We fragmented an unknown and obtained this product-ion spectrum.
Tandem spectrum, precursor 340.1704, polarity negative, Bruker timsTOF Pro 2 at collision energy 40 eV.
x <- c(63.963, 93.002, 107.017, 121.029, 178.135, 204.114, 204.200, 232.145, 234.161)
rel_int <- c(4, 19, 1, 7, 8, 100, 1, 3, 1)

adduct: [M-H]-
fragments: 204.114 C11H14N3O-, 178.135 C10H16N3-, 93.002 C2H5O2S-
formula: C16H27N3O3S
groups: amide, pyrazole
smiles: CC(C)S(=O)(=O)C(C)C(=O)Nc1cc(CC2CCCCC2)n[nH]1
